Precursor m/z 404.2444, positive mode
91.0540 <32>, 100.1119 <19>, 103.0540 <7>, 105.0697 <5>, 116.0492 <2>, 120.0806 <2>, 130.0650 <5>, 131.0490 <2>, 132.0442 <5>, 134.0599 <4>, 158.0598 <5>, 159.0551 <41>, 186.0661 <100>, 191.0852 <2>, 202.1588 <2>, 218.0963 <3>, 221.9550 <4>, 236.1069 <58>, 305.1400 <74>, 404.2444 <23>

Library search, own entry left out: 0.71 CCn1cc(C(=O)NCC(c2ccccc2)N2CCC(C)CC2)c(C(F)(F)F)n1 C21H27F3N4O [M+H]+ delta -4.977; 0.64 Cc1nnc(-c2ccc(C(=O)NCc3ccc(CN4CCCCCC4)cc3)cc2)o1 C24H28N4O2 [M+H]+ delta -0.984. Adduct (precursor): [M+H]+. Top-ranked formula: C24H29N5O. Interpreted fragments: 305.1400 C18H17N4O+, 236.1069 C16H14NO+, 186.0661 C10H8N3O+, 159.0551 C9H7N2O+, 105.0697 C8H9+, 103.0540 C8H7+, 100.1119 C6H14N+, 91.0540 C7H7+. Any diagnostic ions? 91.0540 = benzyl/tropylium. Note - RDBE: 13. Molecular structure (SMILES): CC1CCN(C(CNC(=O)c2ccccc2Cn2cncn2)c2ccccc2)CC1. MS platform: Orbitrap ID-X. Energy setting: merged NCE 20/30/60.
